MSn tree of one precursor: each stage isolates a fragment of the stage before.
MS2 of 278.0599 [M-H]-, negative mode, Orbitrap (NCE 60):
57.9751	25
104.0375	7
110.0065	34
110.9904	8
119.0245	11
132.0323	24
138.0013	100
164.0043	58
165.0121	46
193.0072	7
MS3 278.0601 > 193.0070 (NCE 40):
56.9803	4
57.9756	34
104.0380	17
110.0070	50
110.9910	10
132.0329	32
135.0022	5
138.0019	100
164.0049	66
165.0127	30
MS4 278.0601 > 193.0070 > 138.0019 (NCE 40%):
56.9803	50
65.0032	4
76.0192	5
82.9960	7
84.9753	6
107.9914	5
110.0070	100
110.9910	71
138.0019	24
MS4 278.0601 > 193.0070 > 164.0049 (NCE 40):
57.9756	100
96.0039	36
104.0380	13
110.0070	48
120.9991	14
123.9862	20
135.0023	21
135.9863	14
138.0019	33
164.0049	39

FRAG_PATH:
C12H12N3O3S- -(C4H7NO)-> C8H5N2O2S- -(C2HNO)-> C6H4NOS-
C12H12N3O3S- -(C4H7NO)-> C8H5N2O2S- -(CHO)-> C7H4N2OS-
FORMULA: C12H13N3O3S
SMILES: O=C(Nc1nc2cc3c(cc2s1)OCO3)NC(C)C
